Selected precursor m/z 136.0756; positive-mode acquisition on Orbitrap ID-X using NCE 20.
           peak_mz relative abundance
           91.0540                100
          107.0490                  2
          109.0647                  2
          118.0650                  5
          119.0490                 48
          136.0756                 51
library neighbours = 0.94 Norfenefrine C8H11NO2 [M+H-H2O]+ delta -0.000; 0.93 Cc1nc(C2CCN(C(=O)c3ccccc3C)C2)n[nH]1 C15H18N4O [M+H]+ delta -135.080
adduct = [M+H-H2O]+
neutral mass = 153.0790
candidate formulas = C8H11NO2 (-0.6 ppm), C3H12ClN5 (+5.0 ppm)
formula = C8H11NO2
diagnostic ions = 91.0540 = benzyl/tropylium
rdbe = 4
class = Benzenoids > Phenols > 1-hydroxy-2-unsubstituted benzenoids
groups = phenol, alcohol, primary amine, benzene ring
smiles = NCC(O)c1ccc(O)cc1
name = Octopamine
